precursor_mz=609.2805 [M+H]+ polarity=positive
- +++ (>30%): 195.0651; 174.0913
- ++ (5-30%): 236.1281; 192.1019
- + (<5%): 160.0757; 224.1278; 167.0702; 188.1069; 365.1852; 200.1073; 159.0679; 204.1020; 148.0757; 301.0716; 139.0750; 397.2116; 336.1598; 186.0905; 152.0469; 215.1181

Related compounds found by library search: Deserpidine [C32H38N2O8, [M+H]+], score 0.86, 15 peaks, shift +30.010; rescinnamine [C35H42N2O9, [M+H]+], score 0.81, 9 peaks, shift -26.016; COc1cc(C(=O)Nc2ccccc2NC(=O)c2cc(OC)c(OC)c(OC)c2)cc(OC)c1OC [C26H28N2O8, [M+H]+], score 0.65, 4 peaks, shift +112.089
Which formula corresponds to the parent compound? C33H40N2O9
Fragmentation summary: 236.1281 C13H18NO3+, 224.1278 C12H18NO3+, 195.0651 C10H11O4+, 192.1019 C11H14NO2+, 188.1069 C12H14NO+, 174.0913 C11H12NO+, 167.0702 C9H11O3+, 160.0757 C10H10NO+
Name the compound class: Alkaloids and derivatives > Yohimbine alkaloids
Which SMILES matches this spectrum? COC(=O)C1C2CC3c4[nH]c5cc(OC)ccc5c4CCN3CC2CC(OC(=O)c2cc(OC)c(OC)c(OC)c2)C1OC
What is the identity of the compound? reserpine
Organism(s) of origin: Rauvolfia serpentina, Rauvolfia verticillata, Alstonia constricta, Vinca minor, among others
Instrument: Orbitrap ID-X
Collision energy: NCE 45%
